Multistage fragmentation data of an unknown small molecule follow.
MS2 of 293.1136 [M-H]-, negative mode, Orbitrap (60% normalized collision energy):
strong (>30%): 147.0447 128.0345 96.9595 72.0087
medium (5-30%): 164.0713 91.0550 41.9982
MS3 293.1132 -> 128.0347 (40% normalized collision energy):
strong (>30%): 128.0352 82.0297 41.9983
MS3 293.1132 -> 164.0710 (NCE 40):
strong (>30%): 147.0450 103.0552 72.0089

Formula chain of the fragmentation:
C14H17N2O5- -(C9H11NO2)-> C5H6NO3-
C14H17N2O5- -(C5H7NO3)-> C9H10NO2-
{"formula": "C14H18N2O5", "class": "Amino acids, peptides, and analogues", "smiles": "NC(CCC(=O)NC(Cc1ccccc1)C(=O)O)C(=O)O", "name": "H-gamma-glu-phe-oh"}
